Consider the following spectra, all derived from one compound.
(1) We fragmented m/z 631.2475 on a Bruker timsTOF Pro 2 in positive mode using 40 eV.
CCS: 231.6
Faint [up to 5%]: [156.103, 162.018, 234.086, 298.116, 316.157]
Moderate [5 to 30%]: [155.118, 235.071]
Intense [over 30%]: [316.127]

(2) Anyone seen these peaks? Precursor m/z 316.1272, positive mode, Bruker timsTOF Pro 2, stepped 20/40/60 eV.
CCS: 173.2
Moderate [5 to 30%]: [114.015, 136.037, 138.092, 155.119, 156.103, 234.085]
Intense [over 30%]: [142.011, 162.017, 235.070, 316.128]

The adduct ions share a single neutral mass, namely 315.1201 from 631.2475 as [2M+H]+; 315.1199 from 316.1272 as [M+H]+.
1. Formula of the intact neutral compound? C14H16F3N3O2
2. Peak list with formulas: from the [M+H]+ precursor, 234.085 C9H11F3N3O+, 162.017 C6H3F3NO+, 155.119 C8H15N2O+, 138.092 C8H12NO+, 114.015 C5H2F2N+
3. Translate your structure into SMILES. C1C(NC(=O)C2CCC2)CN1C(=O)c1c[nH]c(C(F)(F)F)c1
